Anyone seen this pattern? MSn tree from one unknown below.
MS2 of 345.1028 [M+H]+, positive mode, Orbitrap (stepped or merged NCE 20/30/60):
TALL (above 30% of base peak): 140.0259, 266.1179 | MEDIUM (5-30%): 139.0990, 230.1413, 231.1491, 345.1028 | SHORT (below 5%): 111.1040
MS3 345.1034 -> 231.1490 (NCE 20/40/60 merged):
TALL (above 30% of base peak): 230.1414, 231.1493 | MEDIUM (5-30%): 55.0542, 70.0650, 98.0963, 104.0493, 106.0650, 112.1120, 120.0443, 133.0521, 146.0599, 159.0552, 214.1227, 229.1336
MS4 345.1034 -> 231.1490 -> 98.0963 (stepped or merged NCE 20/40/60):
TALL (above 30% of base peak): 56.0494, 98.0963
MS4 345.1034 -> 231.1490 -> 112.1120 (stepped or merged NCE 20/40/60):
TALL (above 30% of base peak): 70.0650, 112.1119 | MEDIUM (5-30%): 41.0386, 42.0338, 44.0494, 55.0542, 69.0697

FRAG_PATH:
C15H22ClN2O3S+ -(CH3ClO2S)-> C14H19N2O+ -(C8H7NO)-> C6H12N+
C15H22ClN2O3S+ -(CH3ClO2S)-> C14H19N2O+ -(C7H5NO)-> C7H14N+
- Neutral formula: C15H21ClN2O3S
- State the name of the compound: N-(2-chlorophenyl)-N-[2-(4-methyl-1-piperidinyl)-2-oxoethyl]methanesulfonamide
- Canonical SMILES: CC1CCN(C(=O)CN(c2ccccc2Cl)S(C)(=O)=O)CC1
